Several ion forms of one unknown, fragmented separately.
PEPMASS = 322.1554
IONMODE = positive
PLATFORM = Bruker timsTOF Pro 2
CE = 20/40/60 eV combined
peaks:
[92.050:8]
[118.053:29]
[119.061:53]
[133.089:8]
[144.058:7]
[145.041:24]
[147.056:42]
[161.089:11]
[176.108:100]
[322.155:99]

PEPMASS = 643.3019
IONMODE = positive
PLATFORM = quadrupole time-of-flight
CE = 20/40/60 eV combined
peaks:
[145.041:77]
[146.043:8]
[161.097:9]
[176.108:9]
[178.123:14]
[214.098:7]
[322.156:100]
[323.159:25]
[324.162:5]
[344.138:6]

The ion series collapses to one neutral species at 321.1481 from 322.1554 as [M+H]+; 321.1473 from 643.3019 as [2M+H]+.
{"formula": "C19H19N3O2", "fragments": "from the [M+H]+ precursor, 176.108 C11H14NO+, 147.056 C8H7N2O+, 145.041 C8H5N2O+, 119.061 C7H7N2+, 118.053 C7H6N2+", "smiles": "COc1ccc(C2CCCN2C(=O)c2c[nH]c3ncccc23)cc1"}
